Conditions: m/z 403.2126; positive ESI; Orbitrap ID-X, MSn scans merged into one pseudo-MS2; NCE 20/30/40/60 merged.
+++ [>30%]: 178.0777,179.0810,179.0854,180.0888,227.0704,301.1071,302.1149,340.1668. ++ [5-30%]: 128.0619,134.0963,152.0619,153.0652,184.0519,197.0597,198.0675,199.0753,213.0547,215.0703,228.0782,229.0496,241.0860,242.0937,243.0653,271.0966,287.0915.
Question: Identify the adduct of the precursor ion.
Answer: [M+H]+
Question: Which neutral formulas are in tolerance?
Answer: C20H31FO7 (-0.1 ppm), C16H36ClFN4S2 (-0.2 ppm), C23H30O6 (+2.7 ppm), C12H29F2N8O3P (-3.7 ppm), C22H31N2O3P (-4.7 ppm); 45 CHNOPSFCl formulas within 5 ppm
Question: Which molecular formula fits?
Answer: C23H30O6
Question: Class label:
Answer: Phenylpropanoids and polyketides > Tannins > Hydrolyzable tannins
Question: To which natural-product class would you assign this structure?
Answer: Shikimates and Phenylpropanoids > Lignans
Question: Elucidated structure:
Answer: COc1cc2c(c(O)c1OC)-c1c(cc(OC)c(OC)c1OC)CC(C)C(C)C2
Question: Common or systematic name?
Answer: Schisanhenol
Question: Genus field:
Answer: Schisandra
